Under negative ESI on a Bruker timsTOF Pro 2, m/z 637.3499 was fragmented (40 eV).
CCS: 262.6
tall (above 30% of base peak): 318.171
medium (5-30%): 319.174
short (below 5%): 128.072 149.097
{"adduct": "[2M-H]-", "neutral_mass": "319.1784", "formula": "C18H25NO4", "smiles": "c1ccc(C(C)(C)C)c(OCC(=O)N2CCC(C(=O)O)CC2)c1"}
